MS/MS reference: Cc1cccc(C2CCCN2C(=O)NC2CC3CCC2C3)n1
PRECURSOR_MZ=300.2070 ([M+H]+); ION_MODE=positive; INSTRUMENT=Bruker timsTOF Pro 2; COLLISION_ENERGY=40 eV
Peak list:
# Big peaks, 30-100%
94.066 [C6H8N+]; 134.097 [C9H12N+]; 146.097 [C10H12N+]; 163.124 [C10H15N2+]; 189.103 [C11H13N2O+]
# Mid-size peaks, 5-30%
131.073 [C9H9N+]; 133.089 [C9H11N+]
Ion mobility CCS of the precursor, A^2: 175.1
